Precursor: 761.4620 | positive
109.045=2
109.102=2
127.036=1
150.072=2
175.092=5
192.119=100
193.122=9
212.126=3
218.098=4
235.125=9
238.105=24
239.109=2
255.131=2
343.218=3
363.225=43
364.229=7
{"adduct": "[2M+H]+", "formula": "C21H30F2N2O2", "groups": "alcohol; urea; benzene ring; piperidine; aryl fluoride", "smiles": "FC(c1ccccc1F)C1CCN(C(=O)NC2CCC(O)(CC)CC2)CC1", "instrument": "Bruker timsTOF Pro 2", "collision_energy": "60 eV", "ccs": "289.0"}
